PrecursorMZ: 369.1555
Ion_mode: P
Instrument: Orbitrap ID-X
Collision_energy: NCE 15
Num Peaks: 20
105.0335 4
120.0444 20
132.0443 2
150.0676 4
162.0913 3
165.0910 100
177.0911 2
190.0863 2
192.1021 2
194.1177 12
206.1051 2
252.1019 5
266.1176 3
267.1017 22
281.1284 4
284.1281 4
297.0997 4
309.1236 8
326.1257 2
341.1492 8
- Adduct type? [M+H]+
- neutral_monoisotopic_mass: 368.1485
- Which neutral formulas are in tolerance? C19H20N4O4 (-0.6 ppm), C20H21FN4S (+3.1 ppm), C13H26Cl2N6O2 (-3.3 ppm), C11H25Cl2F3N6 (+3.4 ppm), C10H19F3N10S (+4.1 ppm); 42 CHNOPSFCl formulas within 5 ppm
- What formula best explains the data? C19H20N4O4
- Annotate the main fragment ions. 194.1177 C11H16NO2+, 165.0910 C10H13O2+, 150.0676 C9H10O2+, 105.0335 C7H5O+
- Deduced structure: COc1ccc(CCNC(=O)Cn2nnc3ccccc3c2=O)cc1OC
